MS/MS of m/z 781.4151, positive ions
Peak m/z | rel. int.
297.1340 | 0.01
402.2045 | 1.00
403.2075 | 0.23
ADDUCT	[2M+Na]+
FORMULA	C24H29NO3
FRAGMENTS	402.2045 C24H29NNaO3+
INSTRUMENT	Bruker timsTOF Pro 2
COLLISION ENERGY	60 eV
CCS	274.8
